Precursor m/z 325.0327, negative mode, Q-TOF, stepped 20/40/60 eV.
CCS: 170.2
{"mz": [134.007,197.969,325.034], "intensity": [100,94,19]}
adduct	[M-H]-
candidate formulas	C13H14N2O4S2 (+1.5 ppm), C8H15ClF3N2O4P (-3.2 ppm), C9H13F2N4O3PS (-4.4 ppm), C12H13ClF2O6 (+9.5 ppm); 105 CHNOPSFCl formulas within 10 ppm
formula	C13H14N2O4S2
smiles	CC1CCC(C(=O)O)N1S(=O)(=O)c1cnc2ccsc2c1
